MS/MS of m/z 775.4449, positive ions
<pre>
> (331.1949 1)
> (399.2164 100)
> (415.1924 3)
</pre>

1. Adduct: [2M+Na]+
2. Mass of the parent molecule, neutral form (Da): 376.2275
3. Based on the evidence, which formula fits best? C20H29FN4O2
4. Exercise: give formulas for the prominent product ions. 399.2164 C20H29FN4NaO2+
5. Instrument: Bruker timsTOF Pro 2
6. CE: 20/40/60 eV combined
7. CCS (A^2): 274.0
